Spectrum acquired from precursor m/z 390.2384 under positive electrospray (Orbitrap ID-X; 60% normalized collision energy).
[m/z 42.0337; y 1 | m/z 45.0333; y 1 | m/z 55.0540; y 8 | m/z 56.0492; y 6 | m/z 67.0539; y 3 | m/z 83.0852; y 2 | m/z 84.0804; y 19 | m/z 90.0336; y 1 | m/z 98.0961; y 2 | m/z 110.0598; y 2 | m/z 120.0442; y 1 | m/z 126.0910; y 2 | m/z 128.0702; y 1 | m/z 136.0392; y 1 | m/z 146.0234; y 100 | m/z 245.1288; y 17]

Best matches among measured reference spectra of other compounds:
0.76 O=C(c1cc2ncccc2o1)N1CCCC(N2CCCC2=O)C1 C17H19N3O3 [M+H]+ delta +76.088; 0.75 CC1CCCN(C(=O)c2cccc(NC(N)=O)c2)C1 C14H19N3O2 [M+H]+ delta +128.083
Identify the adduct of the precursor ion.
[M+H]+
Monoisotopic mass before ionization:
389.2315
Molecular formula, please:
C21H31N3O4
What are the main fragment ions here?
245.1288 C14H17N2O2+, 146.0234 C8H4NO2+, 84.0804 C5H10N+
Can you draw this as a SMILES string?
O=C(Nc1ccc(C(=O)N2CCCCCC2)cc1)N1CCC(OCCO)CC1
